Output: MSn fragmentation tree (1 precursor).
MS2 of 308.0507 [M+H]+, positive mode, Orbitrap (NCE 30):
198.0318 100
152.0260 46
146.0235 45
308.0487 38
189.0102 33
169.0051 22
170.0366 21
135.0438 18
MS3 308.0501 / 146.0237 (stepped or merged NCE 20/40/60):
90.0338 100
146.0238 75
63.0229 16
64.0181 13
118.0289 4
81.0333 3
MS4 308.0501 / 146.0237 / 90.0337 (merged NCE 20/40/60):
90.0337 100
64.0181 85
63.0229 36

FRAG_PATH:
C15H15ClNO2S+, minus C7H11ClS gives C8H4NO2+, minus C2O2 gives C6H4N+
formula	C15H14ClNO2S
smiles	O=C(O)C(c1ccccc1Cl)N1CCc2sccc2C1
name	clopidogrel carboxylic acid
